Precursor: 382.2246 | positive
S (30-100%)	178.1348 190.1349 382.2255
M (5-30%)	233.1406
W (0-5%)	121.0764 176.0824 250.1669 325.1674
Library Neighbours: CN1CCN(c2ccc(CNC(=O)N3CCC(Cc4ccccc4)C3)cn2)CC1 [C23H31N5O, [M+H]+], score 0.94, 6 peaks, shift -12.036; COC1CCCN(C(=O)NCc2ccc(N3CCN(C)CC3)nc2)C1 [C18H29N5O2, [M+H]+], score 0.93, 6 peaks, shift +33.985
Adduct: [M+H]+
Formula: C21H27N5O2
Precursor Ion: C21H28N5O2+
Smiles: CN1CCN(c2ccc(CNC(=O)NC3c4ccccc4CC3O)cn2)CC1
Instrument: Bruker timsTOF Pro 2
Collision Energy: 20 eV
Ccs: 195.8
